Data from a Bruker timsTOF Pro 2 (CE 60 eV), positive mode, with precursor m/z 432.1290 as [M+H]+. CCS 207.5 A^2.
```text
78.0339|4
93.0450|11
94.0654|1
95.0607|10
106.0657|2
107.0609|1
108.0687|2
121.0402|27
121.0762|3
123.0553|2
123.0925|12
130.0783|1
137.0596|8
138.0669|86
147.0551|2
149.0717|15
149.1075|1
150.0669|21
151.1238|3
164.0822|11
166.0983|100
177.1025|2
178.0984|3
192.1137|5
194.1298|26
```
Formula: C21H26BrN3O2
Fragments: 194.1298 C10H16N3O+, 166.0983 C8H12N3O+, 149.0717 C8H9N2O+, 123.0925 C7H11N2+, 121.0402 C6H5N2O+
Rdbe: 10
Groups: amide, benzene ring, pyridine, aryl bromide
Smiles: CCN(CC)c1ccc(C(=O)NC2(c3cccc(Br)c3)CCOCC2)cn1
